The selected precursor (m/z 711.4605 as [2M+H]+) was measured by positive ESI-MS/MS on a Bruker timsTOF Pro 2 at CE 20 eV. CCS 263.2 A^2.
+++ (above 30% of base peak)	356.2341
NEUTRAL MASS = 355.2260
FORMULA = C21H29N3O2
